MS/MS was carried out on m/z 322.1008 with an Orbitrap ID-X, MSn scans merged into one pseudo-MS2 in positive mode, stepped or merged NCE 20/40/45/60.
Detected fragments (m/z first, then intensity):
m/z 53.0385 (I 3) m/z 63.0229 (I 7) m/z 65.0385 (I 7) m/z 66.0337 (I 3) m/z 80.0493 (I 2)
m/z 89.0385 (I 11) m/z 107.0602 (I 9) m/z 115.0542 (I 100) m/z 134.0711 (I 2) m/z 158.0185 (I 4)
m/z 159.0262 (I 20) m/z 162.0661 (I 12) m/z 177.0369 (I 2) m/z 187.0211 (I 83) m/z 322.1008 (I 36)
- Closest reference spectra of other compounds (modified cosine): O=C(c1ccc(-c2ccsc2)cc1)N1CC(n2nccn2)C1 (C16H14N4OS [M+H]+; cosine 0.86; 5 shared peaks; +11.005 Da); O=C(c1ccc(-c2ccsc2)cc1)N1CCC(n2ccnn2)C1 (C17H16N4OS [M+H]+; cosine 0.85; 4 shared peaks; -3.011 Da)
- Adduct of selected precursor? [M+H]+
- Formula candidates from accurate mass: C18H15N3OS (-0.2 ppm), C10H11N9O4 (+0.4 ppm), C7H18ClF2N7OS (-4.6 ppm); 27 CHNOPSFCl formulas within 5 ppm
- Molecular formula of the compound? C18H15N3OS
- Peak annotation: 187.0211 C11H7OS+; 162.0661 C8H8N3O+; 159.0262 C10H7S+; 107.0602 C6H7N2+; 89.0385 C7H5+
- SMILES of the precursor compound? C1Cc2ncncc2CN1C(=O)c1ccc(-c2ccsc2)cc1
